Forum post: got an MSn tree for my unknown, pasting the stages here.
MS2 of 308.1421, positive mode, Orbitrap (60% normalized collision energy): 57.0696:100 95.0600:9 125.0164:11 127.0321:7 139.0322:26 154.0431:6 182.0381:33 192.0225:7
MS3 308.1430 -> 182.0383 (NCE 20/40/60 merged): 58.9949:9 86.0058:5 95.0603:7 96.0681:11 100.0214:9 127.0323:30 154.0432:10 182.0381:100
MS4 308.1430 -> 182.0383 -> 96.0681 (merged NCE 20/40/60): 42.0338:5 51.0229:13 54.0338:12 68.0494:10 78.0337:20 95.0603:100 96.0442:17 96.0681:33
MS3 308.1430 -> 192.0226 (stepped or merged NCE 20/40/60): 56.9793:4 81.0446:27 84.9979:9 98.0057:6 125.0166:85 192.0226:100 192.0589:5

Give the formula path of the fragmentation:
C15H22N3O2S+ -(C8H14O)-> C7H8N3OS+
C15H22N3O2S+ -(C7H16O)-> C8H6N3OS+
1. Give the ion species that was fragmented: [M+H]+
2. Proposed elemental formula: C15H21N3O2S
3. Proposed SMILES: CCCC(CCC)C(=O)Nc1c(C)nc2sccn2c1=O
